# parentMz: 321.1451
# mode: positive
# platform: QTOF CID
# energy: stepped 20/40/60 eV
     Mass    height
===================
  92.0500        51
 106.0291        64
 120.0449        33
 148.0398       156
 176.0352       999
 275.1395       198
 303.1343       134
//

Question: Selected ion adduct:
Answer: [M+H]+
Question: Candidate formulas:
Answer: C11H23F3N2O3S (-1.0 ppm), C16H20N2O5 (+1.9 ppm), C17H21FN2OS (+6.1 ppm); 44 CHNOPSFCl formulas within 10 ppm
Question: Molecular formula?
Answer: C16H20N2O5
Question: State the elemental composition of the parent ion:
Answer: C16H21N2O5+
Question: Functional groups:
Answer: carboxylic acid; amide; lactam; benzene ring
Question: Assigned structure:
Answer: CCC(CC)(CNC(=O)c1ccc2c(c1)OCC(=O)N2)C(=O)O
